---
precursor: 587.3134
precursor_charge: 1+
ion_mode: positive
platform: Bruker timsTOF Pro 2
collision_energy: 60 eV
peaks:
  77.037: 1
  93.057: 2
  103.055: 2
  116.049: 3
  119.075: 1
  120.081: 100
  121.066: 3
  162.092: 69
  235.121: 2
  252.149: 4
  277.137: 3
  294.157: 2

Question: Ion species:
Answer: [2M+H]+
Question: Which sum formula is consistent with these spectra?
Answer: C18H19N3O
Question: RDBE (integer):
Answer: 11
Question: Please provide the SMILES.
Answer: C(#N)c1cccc(CNCCc2ccc(NC(C)=O)cc2)c1
